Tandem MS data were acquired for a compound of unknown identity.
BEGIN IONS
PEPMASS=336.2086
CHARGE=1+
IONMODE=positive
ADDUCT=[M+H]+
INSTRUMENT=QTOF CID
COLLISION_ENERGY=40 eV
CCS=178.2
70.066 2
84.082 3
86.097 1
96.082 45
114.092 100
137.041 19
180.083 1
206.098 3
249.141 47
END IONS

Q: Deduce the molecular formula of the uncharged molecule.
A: C18H26FN3O2
Q: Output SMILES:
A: Cc1ccc(F)c(C(=O)NC2CCN(CCN3CCOCC3)C2)c1
